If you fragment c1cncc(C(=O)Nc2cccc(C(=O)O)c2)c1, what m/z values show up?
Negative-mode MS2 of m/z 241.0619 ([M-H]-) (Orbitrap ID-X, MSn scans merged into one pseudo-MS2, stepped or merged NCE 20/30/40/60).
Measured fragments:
strong (>30%): 41.998 197.071 241.061
medium (5-30%): 78.035 121.040
weak (<5%): 118.030
